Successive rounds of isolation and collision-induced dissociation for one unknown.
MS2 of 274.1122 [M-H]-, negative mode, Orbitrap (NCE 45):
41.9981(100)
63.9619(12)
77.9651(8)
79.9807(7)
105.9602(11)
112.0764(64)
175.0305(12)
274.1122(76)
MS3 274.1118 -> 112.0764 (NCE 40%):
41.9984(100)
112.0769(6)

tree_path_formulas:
C12H20NO4S- -(C6H10O3S)-> C6H10NO-
{"formula": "C12H21NO4S", "smiles": "O=C(NS(=O)(=O)CC1CCCCO1)C1CCCC1"}
